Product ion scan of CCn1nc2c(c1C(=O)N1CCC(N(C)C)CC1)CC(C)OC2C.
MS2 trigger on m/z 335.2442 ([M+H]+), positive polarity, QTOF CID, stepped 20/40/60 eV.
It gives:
m/z;height [%]
77.039;2
135.056;47
163.088;84
207.114;89
290.187;7
335.245;100
